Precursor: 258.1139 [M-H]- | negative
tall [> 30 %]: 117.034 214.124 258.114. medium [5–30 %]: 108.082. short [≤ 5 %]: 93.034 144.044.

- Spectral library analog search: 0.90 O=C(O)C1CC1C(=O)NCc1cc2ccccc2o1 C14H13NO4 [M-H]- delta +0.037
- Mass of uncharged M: 259.1208
- Possible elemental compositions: C15H17NO3 (+1.3 ppm), C13H19F2NS (+2.1 ppm), C10H20F3NOS (-2.3 ppm), C13H14FN5 (-8.3 ppm); 13 CHNOPSFCl formulas within 10 ppm
- Write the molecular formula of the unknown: C15H17NO3
- Label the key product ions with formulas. 214.124 C14H16NO-, 144.044 C9H6NO-, 117.034 C8H5O-, 108.082 C7H10N-
- Neutral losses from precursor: CO2 (carbon dioxide) to 214.124
- Structure, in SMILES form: O=C(O)C1CCCN(Cc2cc3ccccc3o2)C1
- MS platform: Bruker timsTOF Pro 2
- Which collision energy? stepped 20/40/60 eV
- CCS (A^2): 168.5
